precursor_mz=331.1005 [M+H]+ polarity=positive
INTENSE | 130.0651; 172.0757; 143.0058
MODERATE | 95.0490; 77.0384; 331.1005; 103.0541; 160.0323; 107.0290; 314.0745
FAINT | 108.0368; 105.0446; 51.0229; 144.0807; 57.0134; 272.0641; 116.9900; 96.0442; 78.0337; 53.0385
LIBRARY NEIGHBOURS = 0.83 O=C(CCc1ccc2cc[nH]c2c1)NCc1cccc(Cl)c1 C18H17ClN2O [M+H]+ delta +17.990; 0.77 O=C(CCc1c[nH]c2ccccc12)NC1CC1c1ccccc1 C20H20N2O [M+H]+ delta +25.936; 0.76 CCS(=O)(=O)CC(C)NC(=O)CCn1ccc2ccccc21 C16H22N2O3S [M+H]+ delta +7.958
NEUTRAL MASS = 330.0935
FORMULA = C18H16ClFN2O
SMILES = O=C(CCc1ccc2[nH]ccc2c1)NCc1ccc(F)c(Cl)c1
NAME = N-[(3-CHLORO-4-FLUOROPHENYL)METHYL]-3-(1H-INDOL-5-YL)PROPANAMIDE
INSTRUMENT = Orbitrap ID-X, MSn scans merged into one pseudo-MS2
COLLISION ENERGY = NCE 15/20/30/40/60 merged
